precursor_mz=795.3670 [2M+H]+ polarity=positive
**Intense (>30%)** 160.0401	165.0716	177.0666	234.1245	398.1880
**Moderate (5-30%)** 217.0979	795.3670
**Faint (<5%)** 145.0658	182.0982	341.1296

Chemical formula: C22H24FN3O3. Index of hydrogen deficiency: 12. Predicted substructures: amide; urea; benzene ring; aryl fluoride. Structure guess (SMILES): O=C(NCc1cccc(C(=O)NC2CC2)c1)NC1CCCOc2c(F)cccc21. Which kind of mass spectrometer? Bruker timsTOF Pro 2. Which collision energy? stepped 20/40/60 eV. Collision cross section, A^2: 264.5.
